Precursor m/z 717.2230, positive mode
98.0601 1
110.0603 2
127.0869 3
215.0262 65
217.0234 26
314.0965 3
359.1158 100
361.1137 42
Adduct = [2M+H]+
Formula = C19H19ClN2O3
Fragments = 359.1158 C19H20ClN2O3+, 215.0262 C13H8ClO+, 127.0869 C6H11N2O+
Groups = amide; alcohol; benzene ring; piperidine; aryl chloride
Smiles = N1(C(=O)c2cc(-c3ccccc3)ccc2Cl)CCC(O)(C(N)=O)CC1
Name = 1-{4-chloro-[1,1'-biphenyl]-3-carbonyl}-4-hydroxypiperidine-4-carboxamide
Instrument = Bruker timsTOF Pro 2
Collision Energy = 20/40/60 eV combined
Ccs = 262.1
